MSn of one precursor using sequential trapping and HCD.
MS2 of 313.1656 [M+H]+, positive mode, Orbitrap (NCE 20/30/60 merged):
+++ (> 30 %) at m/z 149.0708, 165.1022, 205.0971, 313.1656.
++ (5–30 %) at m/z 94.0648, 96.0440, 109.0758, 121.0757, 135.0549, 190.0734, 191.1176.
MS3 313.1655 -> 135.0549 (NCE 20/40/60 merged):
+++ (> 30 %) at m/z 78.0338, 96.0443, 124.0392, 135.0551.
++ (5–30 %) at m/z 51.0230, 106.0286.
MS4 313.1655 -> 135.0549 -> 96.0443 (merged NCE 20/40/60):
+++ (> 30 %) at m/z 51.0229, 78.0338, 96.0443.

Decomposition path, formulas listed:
C17H21N4O2+ -(C10H14N2O)-> C7H7N2O+ -(C2HN)-> C5H6NO+
- Empirical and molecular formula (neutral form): C17H20N4O2
- Candidate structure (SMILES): c1(C2CC2C(=O)N2CCCc3cc(OC)cnc32)ccnn1C
